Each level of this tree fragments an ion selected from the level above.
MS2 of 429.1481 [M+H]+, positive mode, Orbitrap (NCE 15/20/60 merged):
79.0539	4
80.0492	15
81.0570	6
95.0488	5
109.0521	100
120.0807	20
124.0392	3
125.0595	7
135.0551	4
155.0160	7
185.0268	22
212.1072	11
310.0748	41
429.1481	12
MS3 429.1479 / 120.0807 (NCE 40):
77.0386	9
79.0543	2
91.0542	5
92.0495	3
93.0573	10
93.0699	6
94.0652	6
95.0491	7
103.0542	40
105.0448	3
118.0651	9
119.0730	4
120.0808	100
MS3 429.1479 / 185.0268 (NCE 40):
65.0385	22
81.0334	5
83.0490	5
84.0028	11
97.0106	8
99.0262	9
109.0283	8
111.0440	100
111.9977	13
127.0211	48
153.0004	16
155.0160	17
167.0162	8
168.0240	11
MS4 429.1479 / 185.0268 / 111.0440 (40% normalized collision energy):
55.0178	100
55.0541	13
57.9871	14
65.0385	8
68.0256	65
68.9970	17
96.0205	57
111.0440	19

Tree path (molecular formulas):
C22H25N2O5S+, minus C14H15NO5S gives C8H10N+
C22H25N2O5S+, minus C14H16N2O2 gives C8H9O3S+
1. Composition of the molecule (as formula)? C22H24N2O5S
2. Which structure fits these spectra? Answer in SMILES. COc1ccc(OC)c(S(=O)(=O)NCC(c2ccco2)N2CCc3ccccc32)c1
